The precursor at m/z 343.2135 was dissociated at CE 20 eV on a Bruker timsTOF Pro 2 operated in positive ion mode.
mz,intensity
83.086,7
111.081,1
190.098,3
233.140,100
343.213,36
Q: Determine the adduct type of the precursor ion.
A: [M+H]+
Q: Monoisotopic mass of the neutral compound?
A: 342.2056
Q: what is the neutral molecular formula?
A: C19H26N4O2
Q: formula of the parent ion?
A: C19H27N4O2+
Q: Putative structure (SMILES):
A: O=C(c1ccnc(C2CC2)n1)N1CCN(C(=O)C2CCCCC2)CC1
Q: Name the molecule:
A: 4-(4-cyclohexanecarbonylpiperazine-1-carbonyl)-2-cyclopropylpyrimidine
